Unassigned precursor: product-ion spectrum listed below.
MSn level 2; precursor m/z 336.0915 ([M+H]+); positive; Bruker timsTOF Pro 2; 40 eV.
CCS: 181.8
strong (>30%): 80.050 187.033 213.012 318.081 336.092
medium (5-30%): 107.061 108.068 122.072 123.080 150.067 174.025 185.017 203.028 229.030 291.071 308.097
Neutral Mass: 335.0841
Precursor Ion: C17H14N5OS+
Fragments: 318.081 C17H12N5S+; 213.012 C11H5N2OS+; 108.068 C6H8N2+
Neutral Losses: H2O (water) to 318.081
Formula: C17H13N5OS
Groups: benzene ring, pyrimidine
Smiles: Cc1cc(Cn2cnc3c(-c4ccccc4)nsc3c2=O)ncn1
